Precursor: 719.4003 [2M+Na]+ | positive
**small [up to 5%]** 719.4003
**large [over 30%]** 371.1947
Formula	C19H28N2O4
Fragments	371.1947 C19H28N2NaO4+
Instrument	Bruker timsTOF Pro 2
Collision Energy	20 eV
Ccs	270.9
